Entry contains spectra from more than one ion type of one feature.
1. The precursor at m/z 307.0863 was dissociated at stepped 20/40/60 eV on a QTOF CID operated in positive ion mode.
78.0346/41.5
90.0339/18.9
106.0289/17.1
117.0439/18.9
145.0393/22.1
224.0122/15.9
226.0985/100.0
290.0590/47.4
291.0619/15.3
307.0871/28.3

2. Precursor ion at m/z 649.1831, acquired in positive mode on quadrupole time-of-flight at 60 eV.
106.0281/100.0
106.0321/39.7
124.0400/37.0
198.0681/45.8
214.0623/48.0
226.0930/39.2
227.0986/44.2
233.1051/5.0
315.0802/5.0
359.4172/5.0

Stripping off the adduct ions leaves 324.0896 from 307.0863 as [M+H-H2O]+, 324.0879 from 649.1831 as [2M+H]+.
FORMULA: C13H16N4O4S
FRAGMENTS: from the [M+H-H2O]+ precursor, 290.0590 C13H12N3O3S+, 226.0985 C13H12N3O+, 145.0393 C8H5N2O+, 117.0439 C7H5N2+, 90.0339 C6H4N+
SMILES: NS(=O)(=O)c1nc(C(=O)NCC(O)C2CC2)n2ccccc12
